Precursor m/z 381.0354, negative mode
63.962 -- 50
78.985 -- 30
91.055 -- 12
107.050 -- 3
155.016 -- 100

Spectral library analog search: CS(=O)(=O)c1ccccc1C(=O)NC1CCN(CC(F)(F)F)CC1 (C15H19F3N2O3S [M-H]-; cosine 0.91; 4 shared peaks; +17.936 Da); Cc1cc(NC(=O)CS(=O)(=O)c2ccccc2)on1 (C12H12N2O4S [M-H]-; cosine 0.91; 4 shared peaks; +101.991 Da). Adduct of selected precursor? [M+Cl]-. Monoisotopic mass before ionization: 346.0657. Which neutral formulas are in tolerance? C13H18N2O5S2 (+0.8 ppm), C14H17ClFN2O3P (+3.1 ppm), C8H10F4N6O5 (+3.2 ppm), C10H16F6O4S (-3.9 ppm), C12H23ClO5S2 (-4.5 ppm); 57 CHNOPSFCl formulas within 5 ppm. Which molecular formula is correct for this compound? C13H18N2O5S2. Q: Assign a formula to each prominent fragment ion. 91.055 C7H7-, 78.985 CH3O2S-, 63.962 O2S-. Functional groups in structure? amide, sulfone, sulfonamide, benzene ring. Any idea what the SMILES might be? Cc1ccc(S(=O)(=O)NNC(=O)CC2CCS(=O)(=O)C2)cc1. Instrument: Orbitrap ID-X. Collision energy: NCE 60.
